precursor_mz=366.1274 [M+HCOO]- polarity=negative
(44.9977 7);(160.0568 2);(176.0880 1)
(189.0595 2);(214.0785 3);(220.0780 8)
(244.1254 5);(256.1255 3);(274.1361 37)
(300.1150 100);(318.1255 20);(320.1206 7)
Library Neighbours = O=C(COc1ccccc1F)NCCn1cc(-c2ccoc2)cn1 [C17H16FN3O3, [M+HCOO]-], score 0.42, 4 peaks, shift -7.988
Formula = C16H17F2N3O2
Fragments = 300.1150 C16H15FN3O2-; 274.1361 C15H17FN3O-; 220.0780 C12H11FNO2-
Rdbe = 9
Groups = amide; benzene ring; pyrazole; aryl fluoride
Smiles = Cn1cc(NC(=O)C2(c3ccc(F)cc3F)CCOCC2)cn1
Instrument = Orbitrap ID-X, MSn scans merged into one pseudo-MS2
Collision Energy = stepped or merged NCE 15/20/40/60
